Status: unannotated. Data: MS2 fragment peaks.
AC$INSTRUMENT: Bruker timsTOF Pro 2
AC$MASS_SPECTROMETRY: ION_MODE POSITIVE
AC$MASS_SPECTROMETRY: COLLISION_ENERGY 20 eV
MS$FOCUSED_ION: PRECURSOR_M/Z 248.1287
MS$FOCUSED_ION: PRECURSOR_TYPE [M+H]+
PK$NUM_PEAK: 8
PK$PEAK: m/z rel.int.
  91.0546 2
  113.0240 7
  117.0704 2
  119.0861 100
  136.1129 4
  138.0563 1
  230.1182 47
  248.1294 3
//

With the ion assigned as [M+H]+, the free molecule has mass 248.1287 - 1.0073 = 247.1214.
Searched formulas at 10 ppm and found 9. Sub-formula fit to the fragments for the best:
C14H17NO3 +2.3 ppm, 99%
C12H19F2NS +3.2 ppm, 69%
C8H18N5O2P +6.5 ppm, 96%
C12H14FN5 -7.7 ppm, 66%
C7H14FN7O2 +8.6 ppm, 66%
Since C14H17NO3 explains more fragment intensity than any rival, it was chosen (+2.3 ppm, RDBE 7).
Fragment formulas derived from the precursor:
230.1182 C14H16NO2+, loss of water (H2O)
136.1129 C9H14N+, loss of C5H4O3
119.0861 C9H11+, loss of C5H7NO3
113.0240 C5H5O3+, loss of C9H13N
Give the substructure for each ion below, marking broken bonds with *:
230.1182 *C(=O)C1CC1C(=O)NCCc1ccc(C)cc1
136.1129 *NCCc1ccc(C)cc1
119.0861 *CCc1ccc(C)cc1
113.0240 *C(=O)C1CC1C(=O)O
Answer: C14H17NO3, Cc1ccc(CCNC(=O)C2CC2C(=O)O)cc1
